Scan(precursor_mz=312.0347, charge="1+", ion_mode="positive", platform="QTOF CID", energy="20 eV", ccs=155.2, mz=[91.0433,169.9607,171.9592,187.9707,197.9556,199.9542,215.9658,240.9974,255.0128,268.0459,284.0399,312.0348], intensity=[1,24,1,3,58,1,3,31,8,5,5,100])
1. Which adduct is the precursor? [M+H]+
2. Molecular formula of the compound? C12H14BrN3O2
3. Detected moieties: amide, lactam, pyridine, piperazine, aryl bromide
4. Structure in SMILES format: Cc1ccc(Br)c(C(=O)N2CCN(C)C(=O)C2)n1
